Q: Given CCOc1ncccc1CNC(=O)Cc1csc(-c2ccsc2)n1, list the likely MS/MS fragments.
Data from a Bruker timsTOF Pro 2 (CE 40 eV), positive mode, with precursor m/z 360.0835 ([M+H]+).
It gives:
TALL (>30%): m/z 108.0447, 136.0762
MEDIUM (5-30%): m/z 92.0496, 80.0495, 179.9942, 207.9889
SHORT (<5%): m/z 78.0339, 181.9902
Collision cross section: 188.5
